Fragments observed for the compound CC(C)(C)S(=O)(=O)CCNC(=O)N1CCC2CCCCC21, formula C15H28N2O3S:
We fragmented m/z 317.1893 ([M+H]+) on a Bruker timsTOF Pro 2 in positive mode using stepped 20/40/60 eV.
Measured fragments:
152.108 100
317.191 79
261.127 32
109.102 31
170.118 18
126.128 7
81.071 5
107.086 4
124.113 4
95.086 3
79.055 3
67.055 3
166.090 2
Collision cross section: 174.3
